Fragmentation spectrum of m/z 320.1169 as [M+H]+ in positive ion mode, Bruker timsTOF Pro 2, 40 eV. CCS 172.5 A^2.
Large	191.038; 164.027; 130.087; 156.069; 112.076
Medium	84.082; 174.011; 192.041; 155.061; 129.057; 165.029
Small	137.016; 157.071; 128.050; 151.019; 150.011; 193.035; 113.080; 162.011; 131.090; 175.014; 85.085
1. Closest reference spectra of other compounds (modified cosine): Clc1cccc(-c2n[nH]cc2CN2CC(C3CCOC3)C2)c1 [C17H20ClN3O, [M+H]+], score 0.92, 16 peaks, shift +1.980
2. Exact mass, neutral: 319.1088
3. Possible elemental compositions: C9H17F4N5OS (+2.0 ppm), C16H18ClN3O2 (+2.7 ppm), C8H23Cl2N7S (-5.2 ppm), C10H18F4N3O2P (+7.4 ppm), C13H22ClN3O2S (-7.8 ppm); 55 CHNOPSFCl formulas within 10 ppm
4. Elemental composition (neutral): C16H18ClN3O2
5. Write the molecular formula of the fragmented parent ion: C16H19ClN3O2+
6. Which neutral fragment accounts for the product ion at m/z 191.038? C6H11NO2
7. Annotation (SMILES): CC1(C(=O)O)CCN(Cc2c[nH]nc2-c2cccc(Cl)c2)C1
